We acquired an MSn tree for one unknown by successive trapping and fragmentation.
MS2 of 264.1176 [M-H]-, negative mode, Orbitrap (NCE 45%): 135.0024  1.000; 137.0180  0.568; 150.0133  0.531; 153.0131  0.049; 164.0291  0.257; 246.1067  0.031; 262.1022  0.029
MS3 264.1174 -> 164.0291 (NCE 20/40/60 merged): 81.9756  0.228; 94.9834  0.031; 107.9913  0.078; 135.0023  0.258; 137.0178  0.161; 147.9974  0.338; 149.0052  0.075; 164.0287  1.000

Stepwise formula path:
C13H18N3OS- -(C6H12O)-> C7H6N3S-
So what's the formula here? C13H19N3OS. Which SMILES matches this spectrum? n1cnc2ccsc2c1NCC(O)CC(C)(C)C.
